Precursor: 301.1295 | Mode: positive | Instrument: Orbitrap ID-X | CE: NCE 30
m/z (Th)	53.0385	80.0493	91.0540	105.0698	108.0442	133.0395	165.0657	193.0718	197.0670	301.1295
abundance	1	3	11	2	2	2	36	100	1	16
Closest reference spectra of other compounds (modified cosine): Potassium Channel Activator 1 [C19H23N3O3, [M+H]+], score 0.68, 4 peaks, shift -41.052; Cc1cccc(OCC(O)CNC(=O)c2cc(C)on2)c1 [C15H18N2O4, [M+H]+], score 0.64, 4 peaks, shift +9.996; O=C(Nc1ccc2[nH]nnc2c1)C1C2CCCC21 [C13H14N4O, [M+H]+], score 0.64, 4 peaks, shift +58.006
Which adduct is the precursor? [M+H]+
Assigned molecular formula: C15H16N4O3
Give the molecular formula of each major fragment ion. 193.0718 C8H9N4O2+, 91.0540 C7H7+
Substructures: methoxy, benzene ring, pyrazole, pyrimidine
Proposed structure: COc1nc(OC)c2c(COCc3ccccc3)[nH]nc2n1
